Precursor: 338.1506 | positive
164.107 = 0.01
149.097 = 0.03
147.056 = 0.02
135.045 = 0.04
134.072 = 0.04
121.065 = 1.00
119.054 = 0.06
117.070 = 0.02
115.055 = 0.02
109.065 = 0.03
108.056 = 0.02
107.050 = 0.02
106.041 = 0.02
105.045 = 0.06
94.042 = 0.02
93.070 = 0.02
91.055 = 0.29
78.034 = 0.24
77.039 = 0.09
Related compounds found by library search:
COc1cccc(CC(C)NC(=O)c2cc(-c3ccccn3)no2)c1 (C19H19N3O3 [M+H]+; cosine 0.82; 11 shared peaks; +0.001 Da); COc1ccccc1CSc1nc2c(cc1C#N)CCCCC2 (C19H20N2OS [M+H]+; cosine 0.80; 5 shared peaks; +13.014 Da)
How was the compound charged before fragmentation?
[M+H]+
What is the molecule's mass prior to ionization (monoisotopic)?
337.1426
Provide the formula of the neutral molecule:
C19H19N3O3
Q: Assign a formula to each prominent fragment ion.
149.097 C10H13O+; 121.065 C8H9O+; 109.065 C7H9O+; 91.055 C7H7+; 77.039 C6H5+
Neutral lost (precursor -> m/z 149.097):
C9H7N3O2
Give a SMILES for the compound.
CCC(NC(=O)c1cnc2ccccn2c1=O)c1ccc(OC)cc1
Name:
N-[1-(4-methoxyphenyl)propyl]-4-oxo-4H-pyrido[1,2-a]pyrimidine-3-carboxamide
MS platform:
Bruker timsTOF Pro 2
Collision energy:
60 eV
Collision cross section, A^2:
191.5
